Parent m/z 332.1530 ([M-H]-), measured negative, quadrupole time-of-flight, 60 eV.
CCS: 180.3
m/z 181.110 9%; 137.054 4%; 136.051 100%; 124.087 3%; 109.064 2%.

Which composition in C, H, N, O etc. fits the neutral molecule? C16H20FN5O2. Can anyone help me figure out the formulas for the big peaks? 181.110 C8H13N4O-; 136.051 C6H6N3O-; 124.087 C6H10N3-. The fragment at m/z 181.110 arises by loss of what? C8H6FNO. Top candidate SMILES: Cc1nn(C)c(C)c1NC(=O)CNC(=O)NCc1ccc(F)cc1.
